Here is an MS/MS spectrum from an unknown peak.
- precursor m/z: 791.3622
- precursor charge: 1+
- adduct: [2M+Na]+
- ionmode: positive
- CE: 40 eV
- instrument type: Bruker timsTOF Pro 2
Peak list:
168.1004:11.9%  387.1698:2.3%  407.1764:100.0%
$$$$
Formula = C19H26F2N2O4
Smiles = CN(CC1(O)CCOCC1)C(=O)NC1CCCc2cc(OC(F)F)ccc21
